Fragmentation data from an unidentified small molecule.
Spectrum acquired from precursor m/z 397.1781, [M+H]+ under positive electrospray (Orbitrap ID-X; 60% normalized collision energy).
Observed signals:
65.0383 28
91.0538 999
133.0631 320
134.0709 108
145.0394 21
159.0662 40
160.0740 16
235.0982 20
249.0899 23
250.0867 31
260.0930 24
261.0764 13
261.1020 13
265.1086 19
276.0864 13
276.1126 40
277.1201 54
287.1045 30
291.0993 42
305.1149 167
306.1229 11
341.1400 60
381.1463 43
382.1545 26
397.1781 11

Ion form [M+H]+; neutral M computed as 397.1781 - 1.0073 = 396.1708.
How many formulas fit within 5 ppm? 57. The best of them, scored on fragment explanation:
C20H21FN6O2 -0.5 ppm, 98%
C12H25FN8O4S +1.2 ppm, 97%
C21H25N4O2P -1.7 ppm, 95%
C23H20N6O +2.4 ppm, 98%
Fragment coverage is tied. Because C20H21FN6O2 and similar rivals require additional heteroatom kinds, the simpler C23H20N6O is chosen (+2.4 ppm; RDBE 17).
Fragment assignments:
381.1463 C22H17N6O+, loss of CH4
305.1149 C16H13N6O+, loss of toluene (C7H8)
291.0993 C15H11N6O+, loss of C8H10
277.1201 C15H13N6+, loss of C8H8O
134.0709 C7H8N3+, loss of C16H13N3O
133.0631 C7H7N3+, loss of C16H14N3O
91.0538 C7H7+, loss of C16H14N6O; benzyl/tropylium
Fragment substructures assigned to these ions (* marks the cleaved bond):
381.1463 *Oc1cccc2c(NCc3ccccc3)nc(-n3c(N)nc4ccccc43)nc12
305.1149 *Nc1nc(-n2c(N)nc3ccccc32)nc2c(OC)cccc12
291.0993 *Nc1nc(-n2c(N)nc3ccccc32)nc2c(O*)cccc12
277.1201 *Nc1nc(-n2c(N)nc3ccccc32)nc2c(*)cccc12
We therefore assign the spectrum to COc1cccc2c(NCc3ccccc3)nc(-n3c(N)nc4ccccc43)nc12, a compound of formula C23H20N6O.
What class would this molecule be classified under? Benzodiazines
